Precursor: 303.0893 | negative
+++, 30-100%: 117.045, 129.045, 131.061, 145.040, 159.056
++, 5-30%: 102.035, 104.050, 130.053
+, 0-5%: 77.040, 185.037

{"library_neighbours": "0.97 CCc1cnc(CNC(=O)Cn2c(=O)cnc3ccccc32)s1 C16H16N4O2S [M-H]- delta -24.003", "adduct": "[M-H]-", "formula": "C17H12N4O2", "fragments": "159.056 C9H7N2O-; 145.040 C8H5N2O-; 131.061 C8H7N2-; 129.045 C8H5N2-; 117.045 C7H5N2-", "smiles": "N#Cc1ccc(NC(=O)Cn2c(=O)cnc3ccccc32)cc1", "instrument": "Bruker timsTOF Pro 2", "collision_energy": "40 eV", "ccs": "171.1"}
